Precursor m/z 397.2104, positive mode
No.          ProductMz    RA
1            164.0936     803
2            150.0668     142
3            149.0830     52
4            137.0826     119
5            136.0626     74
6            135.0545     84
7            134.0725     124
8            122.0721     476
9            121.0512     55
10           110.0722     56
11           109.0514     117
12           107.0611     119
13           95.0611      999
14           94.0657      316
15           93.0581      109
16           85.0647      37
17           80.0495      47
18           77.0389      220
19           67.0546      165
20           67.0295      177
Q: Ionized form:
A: [M+H]+
Q: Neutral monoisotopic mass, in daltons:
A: 396.2022
Q: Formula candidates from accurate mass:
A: C17H29N6O3P (-1.9 ppm), C19H24N8O2 (+2.3 ppm), C17H32O10 (+9.0 ppm); 75 CHNOPSFCl formulas within 10 ppm
Q: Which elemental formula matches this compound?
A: C19H24N8O2
Q: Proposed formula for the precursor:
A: C19H25N8O2+
Q: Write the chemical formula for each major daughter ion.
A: 164.0936 C7H10N5+; 150.0668 C7H8N3O+; 134.0725 C7H8N3+; 122.0721 C6H8N3+; 107.0611 C6H7N2+; 95.0611 C5H7N2+; 67.0546 C5H7+; 67.0295 C3H3N2+
Q: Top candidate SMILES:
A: CCNc1cnc(-c2noc(C3CCc4nnn(C5CCOCC5)c4C3)n2)cn1
Q: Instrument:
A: Bruker timsTOF Pro 2
Q: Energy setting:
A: 60 eV
Q: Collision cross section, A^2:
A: 200.3
